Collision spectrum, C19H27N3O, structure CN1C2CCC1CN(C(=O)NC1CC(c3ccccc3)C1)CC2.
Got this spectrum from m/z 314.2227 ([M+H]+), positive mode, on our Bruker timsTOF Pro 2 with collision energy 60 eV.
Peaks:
m/e,I(rel)
91.0554,1.00
96.0815,0.76
113.1083,0.60
98.0976,0.59
81.0712,0.56
111.0564,0.54
99.0559,0.41
79.0554,0.41
141.1393,0.38
113.0718,0.30
167.1180,0.30
82.0660,0.28
116.0628,0.27
152.0952,0.23
94.0662,0.22
125.0721,0.21
